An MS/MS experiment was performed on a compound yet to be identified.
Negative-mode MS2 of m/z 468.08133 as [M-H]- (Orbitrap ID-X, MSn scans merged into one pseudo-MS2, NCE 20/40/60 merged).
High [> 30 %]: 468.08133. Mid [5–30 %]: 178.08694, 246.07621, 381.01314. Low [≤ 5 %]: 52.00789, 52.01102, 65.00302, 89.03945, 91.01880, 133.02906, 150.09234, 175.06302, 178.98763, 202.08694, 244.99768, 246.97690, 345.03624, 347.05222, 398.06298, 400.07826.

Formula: C22H19ClF3NO5
Groups: phenol; alcohol; tertiary amine; benzene ring; pyrrolidine; trifluoromethyl; aryl chloride
Name: Voruciclib
Smiles: Clc1cc(C(F)(F)F)ccc1-c1cc(=O)c2c(O)cc(O)c(C3CCN(C)C3CO)c2o1
